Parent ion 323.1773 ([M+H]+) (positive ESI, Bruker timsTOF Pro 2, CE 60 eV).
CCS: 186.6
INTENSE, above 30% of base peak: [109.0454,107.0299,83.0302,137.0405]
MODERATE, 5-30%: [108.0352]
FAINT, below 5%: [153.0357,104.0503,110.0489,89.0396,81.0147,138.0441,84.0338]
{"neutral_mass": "322.1693", "precursor_ion": "C17H24FN2O3+", "formula": "C17H23FN2O3", "rdbe": "7", "smiles": "C(=O)(NC1CCC(=O)NC1C)c1ccc(F)c(COC(C)C)c1", "name": "4-fluoro-N-(2-methyl-6-oxopiperidin-3-yl)-3-[(propan-2-yloxy)methyl]benzamide"}
